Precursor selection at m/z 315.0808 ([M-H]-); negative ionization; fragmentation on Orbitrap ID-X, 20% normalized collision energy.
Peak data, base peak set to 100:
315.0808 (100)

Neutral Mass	316.0882
Precursor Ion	C16H15N2O3S-
Formula	C16H16N2O3S
Rdbe	10
Groups	amide, aniline nitrogen, sulfonamide, benzene ring
Smiles	O=C(Nc1ccc(S(=O)(=O)Nc2ccccc2)cc1)C1CC1
